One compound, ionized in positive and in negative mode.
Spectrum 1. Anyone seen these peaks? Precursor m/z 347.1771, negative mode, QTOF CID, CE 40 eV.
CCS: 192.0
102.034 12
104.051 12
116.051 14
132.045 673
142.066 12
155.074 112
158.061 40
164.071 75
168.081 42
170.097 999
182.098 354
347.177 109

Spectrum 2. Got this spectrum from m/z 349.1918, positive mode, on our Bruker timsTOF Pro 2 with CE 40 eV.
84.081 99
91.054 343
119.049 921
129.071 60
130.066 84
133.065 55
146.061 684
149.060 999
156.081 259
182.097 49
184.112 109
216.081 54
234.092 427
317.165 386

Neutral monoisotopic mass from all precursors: 348.1844 from 347.1771 as [M-H]-; 348.1845 from 349.1918 as [M+H]+.
- What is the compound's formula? C22H24N2O2
- Give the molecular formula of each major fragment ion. from the [M+H]+ precursor, 317.165 C21H21N2O+, 149.060 C9H9O2+, 146.061 C9H8NO+, 119.049 C8H7O+, 91.054 C7H7+
- Resolved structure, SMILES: COCc1ccccc1C(=O)N1CCC(c2cc3ccccc3[nH]2)CC1
